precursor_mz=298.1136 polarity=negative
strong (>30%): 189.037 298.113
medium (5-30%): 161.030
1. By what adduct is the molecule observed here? [M-H]-
2. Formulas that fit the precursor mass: C15H17N5S (+1.4 ppm), C14H22ClN3S (-4.7 ppm), C12H23F2NOS2 (+6.6 ppm), C11H17N5O5 (-7.0 ppm), C12H21N5S2 (-9.9 ppm); 30 CHNOPSFCl formulas within 10 ppm
3. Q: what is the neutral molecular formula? C15H17N5S
4. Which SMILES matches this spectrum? c1cc(C)ccc1-c1nnc(SCc2nccn2CC)[nH]1
5. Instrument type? Bruker timsTOF Pro 2
6. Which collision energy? 20 eV
7. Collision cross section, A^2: 174.5
